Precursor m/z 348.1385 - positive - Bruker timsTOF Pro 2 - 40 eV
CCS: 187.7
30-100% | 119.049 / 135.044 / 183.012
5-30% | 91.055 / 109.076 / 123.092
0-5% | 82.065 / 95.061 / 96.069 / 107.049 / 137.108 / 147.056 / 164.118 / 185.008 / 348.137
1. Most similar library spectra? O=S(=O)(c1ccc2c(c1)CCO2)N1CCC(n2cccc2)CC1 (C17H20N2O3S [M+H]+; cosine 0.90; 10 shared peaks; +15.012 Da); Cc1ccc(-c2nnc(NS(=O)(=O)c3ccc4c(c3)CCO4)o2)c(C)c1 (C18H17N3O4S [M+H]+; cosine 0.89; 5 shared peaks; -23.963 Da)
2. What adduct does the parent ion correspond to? [M+H]+
3. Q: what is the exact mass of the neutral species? 347.1304
4. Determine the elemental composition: C17H21N3O3S
5. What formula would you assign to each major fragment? 183.012 C8H7O3S+, 123.092 C7H11N2+, 119.049 C8H7O+, 109.076 C6H9N2+, 91.055 C7H7+
6. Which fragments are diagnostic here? 91.055 = benzyl/tropylium
7. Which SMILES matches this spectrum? Cn1nccc1C1CCN(S(=O)(=O)c2ccc3c(c2)CCO3)CC1
